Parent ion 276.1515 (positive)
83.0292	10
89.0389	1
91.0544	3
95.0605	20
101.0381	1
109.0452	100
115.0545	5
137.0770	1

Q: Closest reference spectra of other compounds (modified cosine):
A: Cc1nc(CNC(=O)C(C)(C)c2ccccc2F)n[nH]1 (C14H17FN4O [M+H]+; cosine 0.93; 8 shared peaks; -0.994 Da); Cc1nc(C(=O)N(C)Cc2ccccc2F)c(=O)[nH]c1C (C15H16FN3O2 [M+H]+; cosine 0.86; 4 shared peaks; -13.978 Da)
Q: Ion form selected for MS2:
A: [M+H]+
Q: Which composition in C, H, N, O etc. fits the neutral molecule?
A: C15H18FN3O
Q: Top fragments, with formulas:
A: 115.0545 C9H7+, 109.0452 C7H6F+, 95.0605 C5H7N2+
Q: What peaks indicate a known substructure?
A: 109.0452 = fluorobenzyl
Q: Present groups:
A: amide, benzene ring, imidazole, aryl fluoride
Q: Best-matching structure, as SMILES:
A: Cn1ccnc1CNC(=O)C(C)(C)c1ccccc1F
Q: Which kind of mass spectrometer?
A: Bruker timsTOF Pro 2
Q: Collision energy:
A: 60 eV
Q: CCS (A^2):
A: 161.6
